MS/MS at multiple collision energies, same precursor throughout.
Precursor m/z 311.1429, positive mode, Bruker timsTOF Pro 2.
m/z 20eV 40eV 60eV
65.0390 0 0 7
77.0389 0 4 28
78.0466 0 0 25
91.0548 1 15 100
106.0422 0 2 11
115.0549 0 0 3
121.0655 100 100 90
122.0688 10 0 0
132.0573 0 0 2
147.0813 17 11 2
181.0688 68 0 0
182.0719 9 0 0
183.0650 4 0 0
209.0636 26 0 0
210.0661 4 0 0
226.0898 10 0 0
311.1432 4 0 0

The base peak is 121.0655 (C8H9O+) when the collision energy is low and 91.0548 (C7H7+) when it is high.
Name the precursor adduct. [M+H]+
Peak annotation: 209.0636 C11H13O2S+, 181.0688 C10H13OS+, 121.0655 C8H9O+, 106.0422 C7H6O+, 91.0548 C7H7+, 78.0466 C6H6+, 77.0389 C6H5+
Proposed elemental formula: C15H22N2O3S
Any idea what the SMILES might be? N(C(=O)NC(C)C)C(=O)C(C)SCc1cccc(OC)c1
